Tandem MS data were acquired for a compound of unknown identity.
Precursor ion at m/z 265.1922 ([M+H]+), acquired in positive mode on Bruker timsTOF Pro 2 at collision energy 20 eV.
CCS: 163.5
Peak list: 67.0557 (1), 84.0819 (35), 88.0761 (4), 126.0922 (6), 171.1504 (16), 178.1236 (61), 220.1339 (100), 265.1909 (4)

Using [M+H]+, the arithmetic 265.1922 - 1.0073 gives 264.1849 Da for M.
Within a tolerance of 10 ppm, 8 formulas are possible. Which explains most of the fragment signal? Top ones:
C12H25FN2O3 0.0 ppm, 24%
C8H24N8S +1.7 ppm, 61%
C15H24N2O2 +4.3 ppm, 99%
C10H25ClN6 +7.6 ppm, 88%
With C15H24N2O2, the peak at m/z 171.1504 becomes C9H19N2O+; with C10H25ClN6 it stays unassigned.
With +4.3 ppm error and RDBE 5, C15H24N2O2 fits the fragments better than the alternatives.
MS2 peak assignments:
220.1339 C13H18NO2+, loss of dimethylamine or ethylamine (C2H7N)
178.1236 C11H16NO+, loss of C4H9NO
171.1504 C9H19N2O+, loss of C6H6O
126.0922 C7H12NO+, loss of C8H13NO
88.0761 C4H10NO+, loss of C11H15NO
84.0819 C5H10N+, loss of C10H15NO2; tetrahydropyridinium (piperidine type)
Putative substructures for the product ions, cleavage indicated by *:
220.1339 *C(=O)CC1CCCCN1C(=O)C1CC=CC1
178.1236 *C1CCCCN1C(=O)C1CC=CC1
171.1504 *N1CCCCC1CC(=O)NCC
88.0761 *CC(=O)NCC
Correct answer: CCNC(=O)CC1CCCCN1C(=O)C1CC=CC1 with formula C15H24N2O2
